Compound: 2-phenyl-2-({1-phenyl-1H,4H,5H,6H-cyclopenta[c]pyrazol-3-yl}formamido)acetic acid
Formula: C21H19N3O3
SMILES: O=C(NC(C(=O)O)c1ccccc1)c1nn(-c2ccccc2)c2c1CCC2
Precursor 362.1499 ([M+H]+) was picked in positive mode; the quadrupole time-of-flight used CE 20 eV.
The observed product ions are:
m/z=106.066; ab=3; ann=C7H8N+ | m/z=211.088; ab=100; ann=C13H11N2O+ | m/z=228.113; ab=6; ann=C13H14N3O+ | m/z=229.100; ab=9 | m/z=316.145; ab=11; ann=C20H18N3O+ | m/z=362.151; ab=17; ann=C21H20N3O3+
Collision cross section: 191.4
